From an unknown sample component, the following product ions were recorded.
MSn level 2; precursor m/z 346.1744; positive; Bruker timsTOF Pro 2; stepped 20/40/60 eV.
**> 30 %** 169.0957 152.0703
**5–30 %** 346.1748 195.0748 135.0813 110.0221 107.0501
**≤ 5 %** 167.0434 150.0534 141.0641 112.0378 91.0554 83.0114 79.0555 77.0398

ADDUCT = [M+H]+
FORMULA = C16H22F3N3O2
SMILES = CCOc1cccc(CNC(=O)NC2CCN(CC(F)(F)F)C2)c1
